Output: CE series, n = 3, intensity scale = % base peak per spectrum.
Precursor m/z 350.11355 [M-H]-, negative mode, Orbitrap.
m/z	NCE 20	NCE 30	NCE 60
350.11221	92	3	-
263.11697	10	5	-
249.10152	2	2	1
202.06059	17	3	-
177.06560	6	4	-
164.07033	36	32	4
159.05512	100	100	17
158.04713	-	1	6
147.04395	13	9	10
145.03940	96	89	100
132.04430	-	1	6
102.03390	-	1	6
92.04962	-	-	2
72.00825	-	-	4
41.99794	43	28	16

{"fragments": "202.06059 C10H8N3O2-; 164.07033 C9H10NO2-; 159.05512 C9H7N2O-; 41.99794 CNO-", "formula": "C19H17N3O4", "smiles": "O=C(Cn1cnc2ccccc2c1=O)NC(Cc1ccccc1)C(=O)O"}
